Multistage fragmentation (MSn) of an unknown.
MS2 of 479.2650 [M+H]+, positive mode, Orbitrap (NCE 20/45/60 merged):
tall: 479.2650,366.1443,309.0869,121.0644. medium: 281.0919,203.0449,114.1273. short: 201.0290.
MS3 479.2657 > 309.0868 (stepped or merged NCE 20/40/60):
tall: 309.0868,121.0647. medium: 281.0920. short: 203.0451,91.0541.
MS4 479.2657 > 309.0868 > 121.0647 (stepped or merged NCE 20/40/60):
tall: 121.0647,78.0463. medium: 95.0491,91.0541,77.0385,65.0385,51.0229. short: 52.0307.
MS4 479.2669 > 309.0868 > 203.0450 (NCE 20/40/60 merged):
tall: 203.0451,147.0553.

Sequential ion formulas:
C27H35N4O4+ -(C10H22N2)-> C17H13N2O4+ -(C9H4N2O3)-> C8H9O+
C27H35N4O4+ -(C10H22N2)-> C17H13N2O4+ -(C7H6O)-> C10H7N2O3+
Formula: C27H34N4O4
Smiles: CCC1CCCCN1CCCNC(=O)c1ccc2c(=O)n(Cc3ccc(OC)cc3)c(=O)[nH]c2c1
